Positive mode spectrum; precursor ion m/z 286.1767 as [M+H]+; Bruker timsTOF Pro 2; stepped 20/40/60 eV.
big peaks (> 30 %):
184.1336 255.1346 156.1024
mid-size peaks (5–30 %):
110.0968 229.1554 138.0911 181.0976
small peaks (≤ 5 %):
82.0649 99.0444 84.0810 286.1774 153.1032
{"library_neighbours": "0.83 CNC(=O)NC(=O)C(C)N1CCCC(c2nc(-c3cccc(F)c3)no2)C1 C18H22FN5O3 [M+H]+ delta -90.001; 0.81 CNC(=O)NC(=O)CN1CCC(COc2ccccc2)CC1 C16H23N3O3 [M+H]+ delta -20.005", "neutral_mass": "285.1689", "formula": "C13H23N3O4", "smiles": "CCOC(=O)C1CCCN(C(C)C(=O)NC(=O)NC)C1"}
